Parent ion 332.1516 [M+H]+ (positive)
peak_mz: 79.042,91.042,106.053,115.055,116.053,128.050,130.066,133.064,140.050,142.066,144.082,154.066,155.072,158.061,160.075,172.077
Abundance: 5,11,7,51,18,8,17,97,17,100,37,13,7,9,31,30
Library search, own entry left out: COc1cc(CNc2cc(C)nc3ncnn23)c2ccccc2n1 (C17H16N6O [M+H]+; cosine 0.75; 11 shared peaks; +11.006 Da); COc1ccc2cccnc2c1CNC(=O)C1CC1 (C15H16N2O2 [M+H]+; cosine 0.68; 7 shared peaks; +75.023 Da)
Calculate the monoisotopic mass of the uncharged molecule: 331.1433
Which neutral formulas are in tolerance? C19H17N5O (+3.1 ppm), C11H27ClN3O4P (+4.7 ppm), C12H26FNO6S (-6.5 ppm), C8H23ClFN9S (-8.0 ppm), C17H27Cl2NO (-8.0 ppm); 41 CHNOPSFCl formulas within 10 ppm
What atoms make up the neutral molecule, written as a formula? C19H17N5O
Main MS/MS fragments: 172.077 C11H10NO+; 160.075 C10H10NO+; 144.082 C10H10N+; 142.066 C10H8N+; 130.066 C9H8N+
The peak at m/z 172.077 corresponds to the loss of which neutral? C8H8N4
Q: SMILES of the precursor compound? COc1nc2ccccc2cc1CNc1cccc(-n2cnnc2)c1
Instrument: Bruker timsTOF Pro 2
Energy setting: 60 eV
